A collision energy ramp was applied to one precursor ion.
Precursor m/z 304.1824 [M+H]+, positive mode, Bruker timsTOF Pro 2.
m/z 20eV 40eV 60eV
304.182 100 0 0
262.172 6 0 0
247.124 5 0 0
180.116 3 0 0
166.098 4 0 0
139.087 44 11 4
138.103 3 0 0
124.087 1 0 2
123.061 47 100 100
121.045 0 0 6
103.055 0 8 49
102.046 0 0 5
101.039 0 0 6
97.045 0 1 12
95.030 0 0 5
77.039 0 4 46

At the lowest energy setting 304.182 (C17H23FN3O+) is the base peak; at the highest, 123.061 (C8H8F+) is.
Which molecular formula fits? C17H22FN3O
Structure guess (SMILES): Cc1nnc(C2CCCN(Cc3cc(F)ccc3C)C2C)o1
